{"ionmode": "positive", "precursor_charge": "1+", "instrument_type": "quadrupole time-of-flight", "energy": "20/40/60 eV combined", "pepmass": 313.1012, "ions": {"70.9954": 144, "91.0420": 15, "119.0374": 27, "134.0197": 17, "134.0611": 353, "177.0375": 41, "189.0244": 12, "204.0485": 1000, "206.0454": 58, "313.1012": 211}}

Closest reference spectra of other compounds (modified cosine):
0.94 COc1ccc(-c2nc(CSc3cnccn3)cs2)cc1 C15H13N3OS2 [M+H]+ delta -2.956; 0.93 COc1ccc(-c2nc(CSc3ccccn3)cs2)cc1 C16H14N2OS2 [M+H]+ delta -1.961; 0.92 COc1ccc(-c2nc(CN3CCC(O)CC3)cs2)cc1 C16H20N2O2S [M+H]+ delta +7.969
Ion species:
[M+H]+
Possible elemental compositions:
C17H16N2O2S (+2.2 ppm), C9H20N4O4S2 (+4.3 ppm), C12H17ClN6S (+4.9 ppm); 58 CHNOPSFCl formulas within 10 ppm
Q: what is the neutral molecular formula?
C17H16N2O2S
What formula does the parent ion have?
C17H17N2O2S+
Number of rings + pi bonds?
11
Which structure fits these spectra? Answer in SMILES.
COc1ccc(-c2nc(COc3ccc(C)cn3)cs2)cc1
